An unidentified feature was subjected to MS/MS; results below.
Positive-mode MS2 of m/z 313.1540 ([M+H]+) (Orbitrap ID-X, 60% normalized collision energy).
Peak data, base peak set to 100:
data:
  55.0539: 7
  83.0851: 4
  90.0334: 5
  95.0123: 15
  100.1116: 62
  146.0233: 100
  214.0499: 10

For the [M+H]+ case the neutral comes to 313.1540 - 1.0073 = 312.1467 Da.
Formula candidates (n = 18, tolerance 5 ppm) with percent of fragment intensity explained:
C13H21ClN6O +0.6 ppm, 95%
C12H21N6O2P +1.2 ppm, 95%
C18H20N2O3 -2.1 ppm, 100%
C11H17FN8O2 +2.8 ppm, 95%
C11H20N8OS -4.3 ppm, 93%
Selected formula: C18H20N2O3 (error -2.1 ppm, RDBE 10).
Taking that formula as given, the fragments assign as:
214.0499 C12H8NO3+, loss of C6H13N
146.0233 C8H4NO2+, loss of C10H17NO
100.1116 C6H14N+, loss of C12H7NO3
95.0123 C5H3O2+, loss of C13H18N2O
55.0539 C4H7+, loss of C14H14N2O3
Annotation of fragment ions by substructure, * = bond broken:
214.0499 *C(=O)c1ccccc1NC(=O)c1ccco1
146.0233 *C(=O)Nc1ccccc1C(*)=O
100.1116 *N1CCCC(C)C1
95.0123 *C(=O)c1ccco1
Everything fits C1CCC(C)CN1C(=O)c1ccccc1NC(=O)c1ccco1, a C18H20N2O3 molecule.
A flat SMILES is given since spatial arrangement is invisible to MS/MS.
